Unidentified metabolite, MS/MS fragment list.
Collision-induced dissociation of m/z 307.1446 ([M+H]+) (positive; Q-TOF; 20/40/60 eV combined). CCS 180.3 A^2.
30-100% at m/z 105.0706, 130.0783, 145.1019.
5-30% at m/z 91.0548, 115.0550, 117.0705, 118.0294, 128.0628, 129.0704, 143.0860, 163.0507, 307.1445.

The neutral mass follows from [M+H]+ as 307.1446 - 1.0073 = 306.1373 Da.
Mass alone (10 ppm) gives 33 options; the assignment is C19H18N2O2, error +1.6 ppm, RDBE 12.
Fragments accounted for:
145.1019 C11H13+, loss of C8H6N2O2
130.0783 C10H10+, loss of C9H9N2O2
117.0705 C9H9+, loss of C10H10N2O2
115.0550 C9H7+, loss of C10H12N2O2
105.0706 C8H9+, loss of C11H10N2O2
This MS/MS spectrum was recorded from Cc1ccccc1C1CC(NC(=O)c2nccc3occc23)C1, which has the formula C19H18N2O2.
